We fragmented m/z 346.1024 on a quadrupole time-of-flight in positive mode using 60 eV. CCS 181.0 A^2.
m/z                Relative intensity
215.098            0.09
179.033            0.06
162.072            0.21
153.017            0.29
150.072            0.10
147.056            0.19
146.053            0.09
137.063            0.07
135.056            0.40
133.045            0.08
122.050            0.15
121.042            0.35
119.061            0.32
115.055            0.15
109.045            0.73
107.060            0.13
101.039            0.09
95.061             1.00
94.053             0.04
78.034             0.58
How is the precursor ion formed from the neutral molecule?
[M+H]+
Elemental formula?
C17H16FN3O2S
Resolved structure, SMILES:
O=C(Nc1ccccn1)C1CSC(Cc2ccccc2F)C(=O)N1
So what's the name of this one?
6-[(2-fluorophenyl)methyl]-5-oxo-N-(pyridin-2-yl)thiomorpholine-3-carboxamide
